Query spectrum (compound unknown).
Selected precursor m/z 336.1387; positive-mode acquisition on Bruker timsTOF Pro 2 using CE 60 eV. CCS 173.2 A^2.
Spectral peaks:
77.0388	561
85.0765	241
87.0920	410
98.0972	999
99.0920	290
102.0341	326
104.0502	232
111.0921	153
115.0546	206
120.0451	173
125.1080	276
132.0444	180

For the [M+H]+ case the neutral comes to 336.1387 - 1.0073 = 335.1314 Da.
Formula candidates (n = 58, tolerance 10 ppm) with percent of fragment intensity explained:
C16H19ClFN5 +0.4 ppm, 100%
C11H16F3N7O2 -1.0 ppm, 100%
C14H15F2N7O +2.4 ppm, 100%
C12H20F2N5O2P -2.5 ppm, 100%
C16H21N3O3S +3.2 ppm, 100%
Tie-break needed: C16H21N3O3S = C16H19ClFN5 on fragment coverage. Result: C16H21N3O3S (+3.2 ppm, RDBE 8).
Interpretation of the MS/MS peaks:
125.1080 C7H13N2+, loss of C9H9NO3S
102.0341 C7H4N+, loss of C9H18N2O3S
99.0920 C5H11N2+, loss of C11H11NO3S
98.0972 C6H12N+, loss of C10H10N2O3S
87.0920 C4H11N2+, loss of C12H11NO3S
85.0765 C4H9N2+, loss of C12H13NO3S
77.0388 C6H5+, loss of C10H17N3O3S; phenyl
So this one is 3-({[4-(cyclopropylmethyl)piperazin-1-yl]sulfonyl}methyl)-1,2-benzoxazole, C16H21N3O3S, with SMILES N1(S(=O)(=O)Cc2noc3ccccc23)CCN(CC2CC2)CC1.
